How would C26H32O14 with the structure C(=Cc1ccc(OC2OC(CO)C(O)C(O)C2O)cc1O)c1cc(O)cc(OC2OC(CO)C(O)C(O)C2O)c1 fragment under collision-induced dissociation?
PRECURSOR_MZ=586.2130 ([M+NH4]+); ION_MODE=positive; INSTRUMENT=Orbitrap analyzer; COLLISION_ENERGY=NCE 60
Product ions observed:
# m/z|Abundance
85.0282|21
107.0490|71
135.0439|100
161.0597|64
181.0650|33
199.0757|45
227.0707|42
245.0816|49
